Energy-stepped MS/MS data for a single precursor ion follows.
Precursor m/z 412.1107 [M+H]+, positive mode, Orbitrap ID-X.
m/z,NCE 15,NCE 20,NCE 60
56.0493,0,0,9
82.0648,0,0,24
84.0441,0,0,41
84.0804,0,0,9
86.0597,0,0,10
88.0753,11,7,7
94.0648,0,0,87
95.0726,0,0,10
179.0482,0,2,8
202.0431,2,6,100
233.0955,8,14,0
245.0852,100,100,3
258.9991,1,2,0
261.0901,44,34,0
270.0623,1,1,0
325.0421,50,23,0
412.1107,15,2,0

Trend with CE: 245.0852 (C12H13N4S+) dominant early, 202.0431 (C10H8N3S+) dominant late.
- Annotate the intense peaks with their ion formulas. 325.0421 C12H13N4O3S2+, 261.0901 C10H17N2O4S+, 245.0852 C12H13N4S+, 233.0955 C9H17N2O3S+, 202.0431 C10H8N3S+, 95.0726 C6H9N+, 94.0648 C6H8N+, 88.0753 C4H10NO+
- Which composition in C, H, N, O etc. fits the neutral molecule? C16H21N5O4S2
- Proposed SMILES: O=C(Nc1cccc2nsnc12)C1CCN(S(=O)(=O)N2CCOCC2)CC1
- Title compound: N-(2,1,3-BENZOTHIADIAZOL-4-YL)-1-(MORPHOLINE-4-SULFONYL)PIPERIDINE-4-CARBOXAMIDE
